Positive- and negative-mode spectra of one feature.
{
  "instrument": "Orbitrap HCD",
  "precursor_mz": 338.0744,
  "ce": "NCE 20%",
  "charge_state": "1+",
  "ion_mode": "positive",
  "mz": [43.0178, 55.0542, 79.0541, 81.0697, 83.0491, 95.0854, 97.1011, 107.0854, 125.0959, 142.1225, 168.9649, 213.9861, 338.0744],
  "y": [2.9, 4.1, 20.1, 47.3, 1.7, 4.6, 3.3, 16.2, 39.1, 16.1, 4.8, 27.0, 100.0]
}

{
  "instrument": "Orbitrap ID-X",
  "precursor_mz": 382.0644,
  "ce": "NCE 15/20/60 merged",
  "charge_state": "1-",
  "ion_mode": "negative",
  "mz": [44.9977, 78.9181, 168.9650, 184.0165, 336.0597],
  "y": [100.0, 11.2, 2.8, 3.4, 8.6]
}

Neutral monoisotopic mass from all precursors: 337.0671 from 338.0744 as [M+H]+, 337.0662 from 382.0644 as [M+HCOO]-.
{"formula": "C16H20BrNO2", "fragments": "from the [M+HCOO]- precursor, 336.0597 C16H19BrNO2-, 78.9181 Br-", "smiles": "O=C(Cc1ccc(Br)cc1)NC1CCC12CCOCC2"}
